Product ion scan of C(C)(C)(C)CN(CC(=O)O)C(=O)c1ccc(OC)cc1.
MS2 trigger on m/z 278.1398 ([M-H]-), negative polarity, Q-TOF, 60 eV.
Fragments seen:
(146.024,100),(92.026,83),(118.029,59),(160.040,52),(148.041,30),(121.029,25),(144.044,15),(116.026,14),
(133.053,12),(119.050,12),(106.042,11),(117.034,11),(190.124,9),(93.033,9),(132.045,8),(173.097,8),
(131.038,6),(107.049,5),(91.018,4),(159.081,3)
CCS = 172.7
